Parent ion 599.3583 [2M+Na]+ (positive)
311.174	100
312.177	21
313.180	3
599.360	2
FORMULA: C17H24N2O2
INSTRUMENT: Bruker timsTOF Pro 2
COLLISION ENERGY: 20 eV
CCS: 255.8
